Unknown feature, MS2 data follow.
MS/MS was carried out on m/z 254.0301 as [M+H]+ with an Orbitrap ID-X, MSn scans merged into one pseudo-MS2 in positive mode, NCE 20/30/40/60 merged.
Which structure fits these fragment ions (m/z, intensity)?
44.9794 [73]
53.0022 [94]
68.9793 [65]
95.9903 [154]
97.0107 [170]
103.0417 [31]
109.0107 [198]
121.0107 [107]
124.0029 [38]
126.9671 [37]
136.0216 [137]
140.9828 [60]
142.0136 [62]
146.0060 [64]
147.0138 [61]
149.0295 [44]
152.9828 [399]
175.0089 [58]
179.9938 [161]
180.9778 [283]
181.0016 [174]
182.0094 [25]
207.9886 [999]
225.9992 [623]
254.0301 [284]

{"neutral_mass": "253.0231", "precursor_ion": "C11H12NO2S2+", "fragments": "225.9992 C9H8NO2S2+, 207.9886 C9H6NOS2+, 181.0016 C8H7NS2+, 180.9778 C8H5OS2+, 109.0107 C6H5S+", "neutral_losses": "C2H4 (ethylene) to 225.9992, C2H6O (ethanol) to 207.9886", "formula": "C11H11NO2S2", "rdbe": "7", "groups": "ester, thiophene", "smiles": "CCOC(=O)c1c(-c2cccs2)csc1N"}
